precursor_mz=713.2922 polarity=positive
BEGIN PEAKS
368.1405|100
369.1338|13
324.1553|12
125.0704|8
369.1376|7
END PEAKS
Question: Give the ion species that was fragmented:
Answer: [2M+Na]+
Question: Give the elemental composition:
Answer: C18H23N3O2S
Question: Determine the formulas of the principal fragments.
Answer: 368.1405 C18H23N3NaO2S+; 125.0704 C6H9N2O+
Question: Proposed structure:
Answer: CC(C)NC1CCCN(C(=O)c2cccc(Oc3nccs3)c2)C1
Question: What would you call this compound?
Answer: N-(propan-2-yl)-1-[3-(1,3-thiazol-2-yloxy)benzoyl]piperidin-3-amine
Question: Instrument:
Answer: Bruker timsTOF Pro 2
Question: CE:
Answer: 60 eV
Question: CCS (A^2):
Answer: 263.4
